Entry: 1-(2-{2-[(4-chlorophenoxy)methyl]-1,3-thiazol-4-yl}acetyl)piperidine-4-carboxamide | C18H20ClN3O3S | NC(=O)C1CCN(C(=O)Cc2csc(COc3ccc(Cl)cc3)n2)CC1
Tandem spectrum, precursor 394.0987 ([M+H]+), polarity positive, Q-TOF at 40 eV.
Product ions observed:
82.065(24%)[C5H8N+] 84.081(14%)[C5H10N+] 111.014(25%)[C5H5NS+] 112.076(94%)[C6H10NO+] 127.087(28%)[C6H11N2O+] 129.103(100%)[C6H13N2O+] 138.001(10%)[C6H4NOS+] 139.009(69%) 222.082(8%) 238.009(11%)[C11H9ClNOS+] 250.077(17%) 267.104(56%)
CCS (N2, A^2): 189.5
